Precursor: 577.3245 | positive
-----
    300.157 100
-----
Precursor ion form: [2M+Na]+
Predicted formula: C16H23NO3
Formula, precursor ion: C32H46N2NaO6+
How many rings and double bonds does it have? 6
MS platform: Bruker timsTOF Pro 2
CE: stepped 20/40/60 eV
Collision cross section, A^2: 251.5
